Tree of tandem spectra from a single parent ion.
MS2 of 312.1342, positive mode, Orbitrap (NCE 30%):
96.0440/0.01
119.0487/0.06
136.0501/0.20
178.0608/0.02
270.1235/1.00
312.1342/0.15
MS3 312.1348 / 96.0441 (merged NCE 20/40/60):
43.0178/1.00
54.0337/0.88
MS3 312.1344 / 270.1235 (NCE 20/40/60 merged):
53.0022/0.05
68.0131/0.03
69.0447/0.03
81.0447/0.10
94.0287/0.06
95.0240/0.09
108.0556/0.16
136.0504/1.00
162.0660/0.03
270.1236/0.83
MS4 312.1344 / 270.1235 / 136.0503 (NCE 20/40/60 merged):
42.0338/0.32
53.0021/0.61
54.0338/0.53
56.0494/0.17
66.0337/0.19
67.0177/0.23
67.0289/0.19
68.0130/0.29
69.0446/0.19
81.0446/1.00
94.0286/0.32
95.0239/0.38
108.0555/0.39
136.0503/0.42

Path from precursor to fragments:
C17H18N3O3+, minus C2H2O gives C15H16N3O2+, minus C9H10O gives C6H6N3O+
1. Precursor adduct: [M+H]+
2. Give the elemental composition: C17H17N3O3
3. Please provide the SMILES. COc1ccc(C2CC(=O)c3cnc(NC(C)=O)nc3C2)cc1
